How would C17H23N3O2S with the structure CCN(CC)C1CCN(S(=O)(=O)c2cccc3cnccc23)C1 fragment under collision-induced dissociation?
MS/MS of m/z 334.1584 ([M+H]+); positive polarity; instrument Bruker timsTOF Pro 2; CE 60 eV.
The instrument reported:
productMz <- c(75.0233, 77.0391, 86.0969, 96.0817, 98.0969, 99.0919, 100.1124, 101.0389, 112.1124, 116.0500, 127.1236, 128.0501, 144.0445, 156.0565)
intensity <- c(4, 6, 6, 5, 7, 2, 3, 27, 5, 7, 3, 100, 3, 3)
annotation <- c(NA, "C6H5+", "C5H12N+", "C6H10N+", "C6H12N+", NA, "C6H14N+", NA, "C7H14N+", NA, "C7H15N2+", "C9H6N+", NA, NA)
